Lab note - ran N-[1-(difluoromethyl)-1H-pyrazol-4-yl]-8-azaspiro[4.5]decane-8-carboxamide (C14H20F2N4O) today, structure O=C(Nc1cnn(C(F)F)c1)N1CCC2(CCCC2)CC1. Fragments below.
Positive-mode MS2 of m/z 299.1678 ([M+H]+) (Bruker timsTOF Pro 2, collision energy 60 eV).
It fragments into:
140.1441 [15] / 95.0863 [37] / 93.0705 [16] / 91.0555 [8] / 81.0702 [100] / 79.0545 [46] / 77.0389 [12] / 67.0545 [28]
Ion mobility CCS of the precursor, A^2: 173.1
